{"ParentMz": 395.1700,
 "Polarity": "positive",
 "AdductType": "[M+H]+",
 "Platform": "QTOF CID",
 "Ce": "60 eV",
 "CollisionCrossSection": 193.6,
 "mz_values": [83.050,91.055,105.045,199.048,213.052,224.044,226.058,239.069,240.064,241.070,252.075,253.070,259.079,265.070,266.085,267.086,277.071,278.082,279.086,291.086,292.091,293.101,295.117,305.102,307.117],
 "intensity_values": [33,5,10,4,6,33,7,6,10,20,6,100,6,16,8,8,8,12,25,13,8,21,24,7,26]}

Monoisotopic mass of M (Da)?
394.1617
Which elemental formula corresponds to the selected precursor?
C19H22F3N4O2+
What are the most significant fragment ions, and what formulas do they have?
307.117 C15H14F3N4+; 279.086 C13H10F3N4+; 253.070 C11H8F3N4+; 224.044 C10H5F3N3+; 83.050 C5H7O+
Interpret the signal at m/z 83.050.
C5H7O+
List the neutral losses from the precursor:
C4H8O2 (C4H8O2) to 307.117
Elemental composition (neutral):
C19H21F3N4O2
Degrees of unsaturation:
10
Key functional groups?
aniline nitrogen, pyridine, morpholine, pyrimidine, trifluoromethyl
Elucidated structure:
c1ccc(-c2nc(N3CC(C)(C)OC4(CCOC4)C3)cc(C(F)(F)F)n2)cn1
